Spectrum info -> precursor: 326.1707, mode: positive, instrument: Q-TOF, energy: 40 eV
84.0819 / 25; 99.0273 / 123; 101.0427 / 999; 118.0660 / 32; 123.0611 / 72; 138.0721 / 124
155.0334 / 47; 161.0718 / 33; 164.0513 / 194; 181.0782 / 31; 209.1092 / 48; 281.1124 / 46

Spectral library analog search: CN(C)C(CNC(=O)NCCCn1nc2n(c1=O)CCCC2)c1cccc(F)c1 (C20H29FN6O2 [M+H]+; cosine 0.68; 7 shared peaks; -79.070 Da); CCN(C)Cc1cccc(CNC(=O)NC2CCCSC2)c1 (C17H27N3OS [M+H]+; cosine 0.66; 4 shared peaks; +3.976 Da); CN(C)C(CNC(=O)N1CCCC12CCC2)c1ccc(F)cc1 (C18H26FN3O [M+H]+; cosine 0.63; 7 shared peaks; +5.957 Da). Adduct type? [M+H]+. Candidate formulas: C9H24N7O4P (+2.1 ppm), C21H21F2N (-2.4 ppm), C15H29ClFNOS (-2.5 ppm), C16H24FN3OS (+3.1 ppm); 31 CHNOPSFCl formulas within 10 ppm. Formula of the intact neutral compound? C16H24FN3OS. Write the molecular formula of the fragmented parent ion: C16H25FN3OS+. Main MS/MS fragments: 209.1092 C11H14FN2O+, 164.0513 C9H7FNO+, 138.0721 C8H9FN+, 123.0611 C8H8F+, 101.0427 C5H9S+. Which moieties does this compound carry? tertiary amine, urea, thioether, benzene ring, aryl fluoride. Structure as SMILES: CN(C)Cc1cc(CNC(=O)NC2CCCSC2)ccc1F.
